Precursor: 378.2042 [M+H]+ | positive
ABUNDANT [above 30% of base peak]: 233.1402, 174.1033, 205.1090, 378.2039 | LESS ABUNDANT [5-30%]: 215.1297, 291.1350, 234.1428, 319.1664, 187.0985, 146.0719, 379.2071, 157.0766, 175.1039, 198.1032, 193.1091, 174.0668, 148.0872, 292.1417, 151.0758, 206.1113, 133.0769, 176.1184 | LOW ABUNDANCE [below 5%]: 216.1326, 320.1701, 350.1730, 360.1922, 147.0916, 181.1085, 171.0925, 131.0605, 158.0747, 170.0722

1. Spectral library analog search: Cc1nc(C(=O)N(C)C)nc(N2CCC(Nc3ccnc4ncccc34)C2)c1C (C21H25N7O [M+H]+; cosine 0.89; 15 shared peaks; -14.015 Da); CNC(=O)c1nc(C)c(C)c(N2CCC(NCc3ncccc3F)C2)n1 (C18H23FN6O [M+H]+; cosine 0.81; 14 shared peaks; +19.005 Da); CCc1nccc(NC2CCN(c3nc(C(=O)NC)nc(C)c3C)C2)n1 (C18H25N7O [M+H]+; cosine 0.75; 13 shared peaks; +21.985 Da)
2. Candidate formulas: C20H23N7O (+1.4 ppm), C12H27N9O3S (+3.1 ppm), C12H27F4N7S (-4.1 ppm), C16H31ClF3NO3 (+6.5 ppm), C15H31F3NO4P (+7.0 ppm); 54 CHNOPSFCl formulas within 10 ppm
3. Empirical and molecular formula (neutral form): C20H23N7O
4. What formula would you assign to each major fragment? 291.1350 C16H15N6+; 233.1402 C12H17N4O+; 215.1297 C12H15N4+; 205.1090 C10H13N4O+; 174.1033 C10H12N3+
5. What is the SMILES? Cc1c(C)nc(C(=O)NC)nc1N1CCC(Nc2ccnc3cnccc23)C1
6. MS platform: Bruker timsTOF Pro 2
7. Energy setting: 40 eV
8. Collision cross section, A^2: 191.3
